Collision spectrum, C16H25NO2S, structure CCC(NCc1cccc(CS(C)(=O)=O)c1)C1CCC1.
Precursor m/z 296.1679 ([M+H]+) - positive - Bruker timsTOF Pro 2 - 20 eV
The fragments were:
97.102 6 C7H13+
183.049 100 C9H11O2S+
200.075 12 C9H14NO2S+
296.169 5 C16H26NO2S+
